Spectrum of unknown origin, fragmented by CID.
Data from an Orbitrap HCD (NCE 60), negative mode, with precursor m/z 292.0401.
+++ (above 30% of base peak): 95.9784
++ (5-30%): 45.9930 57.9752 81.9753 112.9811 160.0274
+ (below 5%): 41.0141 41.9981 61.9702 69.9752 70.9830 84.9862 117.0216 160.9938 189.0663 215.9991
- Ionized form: [M-H]-
- Label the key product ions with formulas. 112.9811 C3HN2OS-, 95.9784 C3N2S-, 81.9753 C3NS-, 45.9930 NO2-, 41.9981 CNO-
- Which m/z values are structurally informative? 41.9981 = cyanate
- Elemental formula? C12H11N3O4S
- Index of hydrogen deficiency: 9
- SMILES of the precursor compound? CCOc1ccc(C(=O)Nc2ncc([N+](=O)[O-])s2)cc1
